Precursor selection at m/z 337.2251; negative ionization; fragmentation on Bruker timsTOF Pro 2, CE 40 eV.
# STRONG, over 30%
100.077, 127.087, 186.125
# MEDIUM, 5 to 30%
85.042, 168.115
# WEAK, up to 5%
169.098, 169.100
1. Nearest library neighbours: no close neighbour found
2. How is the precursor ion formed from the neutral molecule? [M-H]-
3. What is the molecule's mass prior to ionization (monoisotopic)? 338.2318
4. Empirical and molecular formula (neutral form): C17H30N4O3
5. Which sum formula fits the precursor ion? C17H29N4O3-
6. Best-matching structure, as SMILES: CC(C)NC(=O)CN(C)CC(=O)NC(=O)NCCC1=CCCCC1
7. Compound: 2-{[2-({[2-(cyclohex-1-en-1-yl)ethyl]carbamoyl}amino)-2-oxoethyl](methyl)amino}-N-(propan-2-yl)acetamide
